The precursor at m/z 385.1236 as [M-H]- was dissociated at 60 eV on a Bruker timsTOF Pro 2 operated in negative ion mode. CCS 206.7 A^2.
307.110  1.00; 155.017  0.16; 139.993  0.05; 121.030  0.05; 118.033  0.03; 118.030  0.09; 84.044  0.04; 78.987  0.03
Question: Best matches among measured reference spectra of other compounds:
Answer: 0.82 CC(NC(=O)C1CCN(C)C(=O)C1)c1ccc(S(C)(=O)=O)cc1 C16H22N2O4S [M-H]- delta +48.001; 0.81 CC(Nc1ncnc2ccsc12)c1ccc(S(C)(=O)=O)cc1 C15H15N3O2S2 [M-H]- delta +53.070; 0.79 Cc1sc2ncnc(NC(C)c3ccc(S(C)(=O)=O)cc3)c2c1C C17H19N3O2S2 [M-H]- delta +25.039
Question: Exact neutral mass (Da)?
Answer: 386.1300
Question: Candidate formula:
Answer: C20H22N2O4S
Question: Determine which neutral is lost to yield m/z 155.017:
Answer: C13H14N2O2
Question: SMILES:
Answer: CC(NC(=O)c1cccc(N2CCCC2=O)c1)c1ccc(S(C)(=O)=O)cc1
